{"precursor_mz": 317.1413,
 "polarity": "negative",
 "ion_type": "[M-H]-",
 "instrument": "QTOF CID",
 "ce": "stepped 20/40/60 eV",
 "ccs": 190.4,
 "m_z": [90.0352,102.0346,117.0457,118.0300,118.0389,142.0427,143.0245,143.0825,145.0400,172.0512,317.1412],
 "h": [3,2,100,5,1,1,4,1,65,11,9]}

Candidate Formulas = C12H24F2O7 (-1.4 ppm), C19H18N4O (+1.6 ppm), C11H19F5N4O (+2.1 ppm), C12H23N4O4P (+9.1 ppm); 40 CHNOPSFCl formulas within 10 ppm
Formula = C19H18N4O
Name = 4-[({3-[4-(propan-2-yl)phenyl]-1,2,4-oxadiazol-5-yl}methyl)amino]benzonitrile
Smiles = CC(C)c1ccc(-c2noc(CNc3ccc(C#N)cc3)n2)cc1
